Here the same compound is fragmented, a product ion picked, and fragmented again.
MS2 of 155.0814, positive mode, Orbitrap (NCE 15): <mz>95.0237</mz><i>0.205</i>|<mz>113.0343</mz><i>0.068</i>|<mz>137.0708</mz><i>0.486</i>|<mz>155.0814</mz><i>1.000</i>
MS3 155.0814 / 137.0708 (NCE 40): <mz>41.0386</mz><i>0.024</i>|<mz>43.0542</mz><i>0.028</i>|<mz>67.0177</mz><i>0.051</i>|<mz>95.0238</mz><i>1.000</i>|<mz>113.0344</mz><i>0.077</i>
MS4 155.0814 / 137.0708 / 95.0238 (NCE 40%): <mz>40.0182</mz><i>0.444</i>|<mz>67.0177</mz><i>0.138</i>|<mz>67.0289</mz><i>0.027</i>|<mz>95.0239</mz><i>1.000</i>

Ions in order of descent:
C7H11N2O2+, minus H2O gives C7H9N2O+, minus C3H6 gives C4H3N2O+
{"adduct": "[M+H]+", "formula": "C7H10N2O2", "smiles": "n1(C(C)C)ccc(C(=O)O)n1"}
